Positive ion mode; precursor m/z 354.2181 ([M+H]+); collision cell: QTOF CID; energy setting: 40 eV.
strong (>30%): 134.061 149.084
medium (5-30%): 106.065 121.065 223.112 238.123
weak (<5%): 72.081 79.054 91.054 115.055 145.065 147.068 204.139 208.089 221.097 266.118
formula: C21H27N3O2
groups: amide; methoxy; secondary amine; tertiary amine; benzene ring; pyrrolidine
smiles: C(NCC(c1ccc(OC)cc1)N1CCCC1)(C(N)=O)c1ccccc1
name: 2-{[2-(4-methoxyphenyl)-2-(pyrrolidin-1-yl)ethyl]amino}-2-phenylacetamide
